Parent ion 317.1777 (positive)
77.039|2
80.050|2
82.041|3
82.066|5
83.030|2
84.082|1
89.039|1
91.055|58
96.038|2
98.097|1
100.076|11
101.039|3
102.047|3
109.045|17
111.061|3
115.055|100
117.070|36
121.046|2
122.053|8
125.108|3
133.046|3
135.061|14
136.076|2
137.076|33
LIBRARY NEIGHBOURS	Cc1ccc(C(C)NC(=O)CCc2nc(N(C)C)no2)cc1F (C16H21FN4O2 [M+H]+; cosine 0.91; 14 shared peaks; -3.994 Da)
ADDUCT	[M+H]+
NEUTRAL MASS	316.1699
FORMULA	C17H21FN4O
SMILES	C1CCCN(Cc2cn(C(C)c3ccc(F)cc3C)nn2)C1=O
INSTRUMENT	Bruker timsTOF Pro 2
COLLISION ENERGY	60 eV
CCS	177.7
